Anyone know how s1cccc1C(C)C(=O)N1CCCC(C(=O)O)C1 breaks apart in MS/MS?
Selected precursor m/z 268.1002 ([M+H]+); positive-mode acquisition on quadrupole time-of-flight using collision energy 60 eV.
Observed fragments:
30-100%: [111.027]
5-30%: [84.081 77.039 78.047]
0-5%: [85.011 67.055]
Collision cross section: 154.8
